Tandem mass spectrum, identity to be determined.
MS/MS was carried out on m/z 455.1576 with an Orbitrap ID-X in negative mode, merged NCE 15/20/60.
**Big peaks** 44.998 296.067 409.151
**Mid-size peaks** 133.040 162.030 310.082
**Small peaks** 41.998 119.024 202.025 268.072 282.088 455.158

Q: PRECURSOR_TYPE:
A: [M+HCOO]-
Q: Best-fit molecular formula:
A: C21H22N4O5
Q: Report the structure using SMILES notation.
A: CC(C)(C)NC(=O)Cn1c(=O)n(Cc2ccc3c(c2)OCO3)c(=O)c2ncccc21
